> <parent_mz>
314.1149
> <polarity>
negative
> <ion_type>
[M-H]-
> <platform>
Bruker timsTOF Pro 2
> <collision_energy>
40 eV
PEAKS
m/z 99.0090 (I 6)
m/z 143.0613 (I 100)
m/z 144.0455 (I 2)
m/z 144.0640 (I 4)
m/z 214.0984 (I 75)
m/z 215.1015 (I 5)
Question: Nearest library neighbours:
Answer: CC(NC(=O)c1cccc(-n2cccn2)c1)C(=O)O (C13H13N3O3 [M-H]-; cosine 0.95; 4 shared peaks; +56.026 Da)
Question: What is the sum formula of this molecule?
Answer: C16H17N3O4
Question: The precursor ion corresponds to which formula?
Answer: C16H16N3O4-
Question: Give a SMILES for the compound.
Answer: CCNC(=O)c1cc(NC(=O)CCC(=O)O)nc2ccccc12
